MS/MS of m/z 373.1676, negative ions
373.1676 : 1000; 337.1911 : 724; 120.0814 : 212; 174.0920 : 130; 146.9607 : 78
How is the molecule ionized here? [M+Cl]-
Formulas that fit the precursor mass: C13H30N4O4S (-1.7 ppm), C11H24F2N8O2 (-2.5 ppm), C19H25F3N2 (+3.6 ppm), C21H26N2O2 (-3.6 ppm); 16 CHNOPSFCl formulas within 5 ppm
Molecular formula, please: C21H26N2O2
In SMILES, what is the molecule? Cc1ccc(NC(=O)CCCC(=O)Nc2ccc(C)c(C)c2)cc1C
Annotated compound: N,N'-bis(3,4-dimethylphenyl)pentanediamide
Which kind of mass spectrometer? Orbitrap ID-X
Which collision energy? NCE 15/20/60 merged
